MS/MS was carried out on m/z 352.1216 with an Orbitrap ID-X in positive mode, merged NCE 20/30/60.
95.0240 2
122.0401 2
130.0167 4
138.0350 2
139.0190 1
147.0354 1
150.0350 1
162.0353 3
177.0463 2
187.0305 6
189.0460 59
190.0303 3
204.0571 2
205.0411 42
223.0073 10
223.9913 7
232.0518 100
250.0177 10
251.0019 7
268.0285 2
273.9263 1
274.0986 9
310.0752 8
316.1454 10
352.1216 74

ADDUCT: [M+H]+
FORMULA: C17H19ClFN3O2
FRAGMENTS: 316.1454 C17H19FN3O2+, 232.0518 C11H7FN3O2+, 189.0460 C10H6FN2O+
SMILES: CC(C)N(C(=O)c1cc(F)ccc1Oc1cncnc1Cl)C(C)C
